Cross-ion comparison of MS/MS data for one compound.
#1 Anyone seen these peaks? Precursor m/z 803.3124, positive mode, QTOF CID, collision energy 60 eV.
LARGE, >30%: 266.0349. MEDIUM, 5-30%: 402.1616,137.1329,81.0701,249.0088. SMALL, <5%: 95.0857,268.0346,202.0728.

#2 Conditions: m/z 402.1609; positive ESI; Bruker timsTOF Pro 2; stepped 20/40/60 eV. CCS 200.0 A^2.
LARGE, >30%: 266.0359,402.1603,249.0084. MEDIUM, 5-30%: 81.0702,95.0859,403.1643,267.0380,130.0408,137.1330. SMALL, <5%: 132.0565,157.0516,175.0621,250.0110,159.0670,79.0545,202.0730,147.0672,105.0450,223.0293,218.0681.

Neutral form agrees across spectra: 401.1526 from 803.3124 as [2M+H]+; 401.1536 from 402.1609 as [M+H]+.
Question: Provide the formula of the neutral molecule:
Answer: C19H23N5O3S
Question: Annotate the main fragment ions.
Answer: from the [M+H]+ precursor, 249.0084 C9H5N4O3S+, 157.0516 C8H5N4+, 137.1330 C10H17+, 95.0859 C7H11+, 81.0702 C6H9+
Question: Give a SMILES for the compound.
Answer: O=C(NC1CCCCC12CCCC2)c1ccc2c(c1)S(=O)(=O)Nc1ncnn1-2
